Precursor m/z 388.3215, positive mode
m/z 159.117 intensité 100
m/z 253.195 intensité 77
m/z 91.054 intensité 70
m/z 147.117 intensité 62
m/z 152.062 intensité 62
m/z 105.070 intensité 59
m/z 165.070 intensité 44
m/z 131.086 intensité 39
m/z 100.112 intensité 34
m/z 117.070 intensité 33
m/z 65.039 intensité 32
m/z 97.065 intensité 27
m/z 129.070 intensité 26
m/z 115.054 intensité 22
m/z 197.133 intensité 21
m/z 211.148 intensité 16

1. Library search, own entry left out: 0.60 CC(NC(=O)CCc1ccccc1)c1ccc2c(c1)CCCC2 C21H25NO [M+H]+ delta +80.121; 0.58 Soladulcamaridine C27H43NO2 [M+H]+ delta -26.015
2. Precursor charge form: [M+H]+
3. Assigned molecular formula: C25H41NO2
4. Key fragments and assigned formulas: 253.195 C19H25+, 159.117 C12H15+, 147.117 C11H15+, 105.070 C8H9+, 91.054 C7H7+
5. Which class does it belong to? Androstane steroids
6. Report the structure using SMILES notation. CCN(CC)CCOC1CCC2(C)C(=CCC3C4CCC(=O)C4(C)CCC32)C1
7. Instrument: Orbitrap ID-X, MSn scans merged into one pseudo-MS2
8. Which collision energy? merged NCE 20/40/45/60
